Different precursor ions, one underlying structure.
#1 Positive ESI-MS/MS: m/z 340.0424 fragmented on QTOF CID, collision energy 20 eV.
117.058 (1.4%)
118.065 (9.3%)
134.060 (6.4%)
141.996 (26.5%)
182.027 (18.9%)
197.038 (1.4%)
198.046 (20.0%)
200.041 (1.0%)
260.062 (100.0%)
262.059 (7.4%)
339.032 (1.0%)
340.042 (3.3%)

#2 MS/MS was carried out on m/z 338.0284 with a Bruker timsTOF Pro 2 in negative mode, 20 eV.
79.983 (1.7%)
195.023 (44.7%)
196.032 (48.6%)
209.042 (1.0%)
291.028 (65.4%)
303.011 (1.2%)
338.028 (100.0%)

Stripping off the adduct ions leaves 339.0351 from 340.0424 as [M+H]+; 339.0357 from 338.0284 as [M-H]-.
Formula:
C13H13N3O4S2
Can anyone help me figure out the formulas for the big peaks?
from the [M-H]- precursor, 291.028 C13H11N2O2S2-, 196.032 C8H8N2O2S-, 195.023 C8H7N2O2S-
Structure, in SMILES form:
NS(=O)(=O)c1ccc2c(c1)CCN2Cc1csc([N+](=O)[O-])c1
